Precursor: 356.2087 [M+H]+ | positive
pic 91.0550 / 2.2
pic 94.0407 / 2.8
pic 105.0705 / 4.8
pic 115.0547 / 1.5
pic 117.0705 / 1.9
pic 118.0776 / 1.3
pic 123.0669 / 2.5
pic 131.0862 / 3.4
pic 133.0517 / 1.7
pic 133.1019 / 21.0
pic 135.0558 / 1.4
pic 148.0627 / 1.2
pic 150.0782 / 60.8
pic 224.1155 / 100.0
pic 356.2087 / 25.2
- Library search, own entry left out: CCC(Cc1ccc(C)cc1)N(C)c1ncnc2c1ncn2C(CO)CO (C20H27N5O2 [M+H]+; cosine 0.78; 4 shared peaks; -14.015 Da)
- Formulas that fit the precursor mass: C19H25N5O2 (+1.7 ppm), C19H33NOS2 (+3.0 ppm), C16H26F5N3 (-9.2 ppm); 34 CHNOPSFCl formulas within 10 ppm
- Which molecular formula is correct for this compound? C19H25N5O2
- Fragment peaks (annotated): 224.1155 C9H14N5O2+, 150.0782 C6H8N5+, 133.1019 C10H13+, 131.0862 C10H11+, 105.0705 C8H9+
- Any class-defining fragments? 91.0550 = benzyl/tropylium
- Proposed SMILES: Cc1ccc(C)c(C(C)N(C)c2ncnc3c2ncn3C(CO)CO)c1
- MS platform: Bruker timsTOF Pro 2
- Energy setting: stepped 20/40/60 eV
- Collision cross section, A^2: 185.3
